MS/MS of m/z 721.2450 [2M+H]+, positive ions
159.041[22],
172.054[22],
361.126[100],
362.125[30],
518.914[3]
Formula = C18H15F3N4O
Precursor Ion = C36H31F6N8O2+
Instrument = Bruker timsTOF Pro 2
Collision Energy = 40 eV
Ccs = 245.5
